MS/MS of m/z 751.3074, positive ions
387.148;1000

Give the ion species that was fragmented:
[2M+Na]+
Give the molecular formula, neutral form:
C22H21FN2O2
Precursor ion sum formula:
C44H42F2N4NaO4+
Interpreted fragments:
387.148 C22H21FN2NaO2+
MS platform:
Bruker timsTOF Pro 2
CE:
20/40/60 eV combined
Collision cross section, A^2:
271.0
